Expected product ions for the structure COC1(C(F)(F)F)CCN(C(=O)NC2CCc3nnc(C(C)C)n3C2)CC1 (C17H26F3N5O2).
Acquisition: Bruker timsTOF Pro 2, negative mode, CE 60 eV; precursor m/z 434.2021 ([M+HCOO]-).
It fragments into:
- 90.035   4
- 110.041   95
- 123.080   9
- 124.087   4 "C6H10N3-"
- 130.047   100 "C6H6F2N-"
- 148.088   7 "C8H10N3-"
- 162.103   41 "C9H12N3-"
- 179.131   5 "C9H15N4-"
- 205.110   5 "C10H13N4O-"
CCS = 278.9
